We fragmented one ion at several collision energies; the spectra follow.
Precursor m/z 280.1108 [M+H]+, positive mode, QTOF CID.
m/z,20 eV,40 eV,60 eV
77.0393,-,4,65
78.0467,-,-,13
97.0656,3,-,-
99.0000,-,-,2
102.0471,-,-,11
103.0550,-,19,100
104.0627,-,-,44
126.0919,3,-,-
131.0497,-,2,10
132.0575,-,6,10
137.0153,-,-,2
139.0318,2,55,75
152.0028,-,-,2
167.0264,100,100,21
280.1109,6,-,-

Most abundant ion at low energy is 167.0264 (C9H8ClO+); at high energy it is 103.0550 (C8H7+).
Product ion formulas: 167.0264 C9H8ClO+, 139.0318 C8H8Cl+, 131.0497 C9H7O+, 104.0627 C8H8+, 103.0550 C8H7+, 102.0471 C8H6+, 78.0467 C6H6+, 77.0393 C6H5+. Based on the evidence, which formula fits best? C15H18ClNO2. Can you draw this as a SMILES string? c1(Cl)cc2c(c(CNC(=O)CC3CCC3)c1)OCC2.
